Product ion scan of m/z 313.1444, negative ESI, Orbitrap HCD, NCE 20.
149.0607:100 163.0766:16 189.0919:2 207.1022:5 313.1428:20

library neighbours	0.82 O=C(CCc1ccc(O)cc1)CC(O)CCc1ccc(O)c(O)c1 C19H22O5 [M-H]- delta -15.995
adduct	[M-H]-
candidate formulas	C19H22O4 (-0.4 ppm), C13H28Cl2N2O2 (-3.5 ppm), C20H18N4 (-4.7 ppm); 19 CHNOPSFCl formulas within 5 ppm
formula	C19H22O4
fragments	207.1022 C12H15O3-; 163.0766 C10H11O2-; 149.0607 C9H9O2-
smiles	O=C(CCc1ccc(O)cc1)CC(O)CCc1ccc(O)cc1
name	Platyphyllonol
main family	Betulaceae
